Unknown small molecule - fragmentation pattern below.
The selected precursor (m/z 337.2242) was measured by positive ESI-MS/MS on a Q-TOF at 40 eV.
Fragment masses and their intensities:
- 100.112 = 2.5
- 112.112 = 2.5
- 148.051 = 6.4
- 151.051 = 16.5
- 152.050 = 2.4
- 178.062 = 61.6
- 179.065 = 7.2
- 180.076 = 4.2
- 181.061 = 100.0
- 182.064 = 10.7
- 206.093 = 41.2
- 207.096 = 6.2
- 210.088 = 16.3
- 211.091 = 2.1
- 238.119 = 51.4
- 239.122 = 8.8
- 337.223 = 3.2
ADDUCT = [M+H]+
FORMULA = C17H28N4O3
SMILES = C(CNC(=O)c1ccc(=O)n(CCOC)n1)CN1CCC(C)CC1
NAME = 1-(2-methoxyethyl)-N-[3-(4-methylpiperidin-1-yl)propyl]-6-oxo-1,6-dihydropyridazine-3-carboxamide
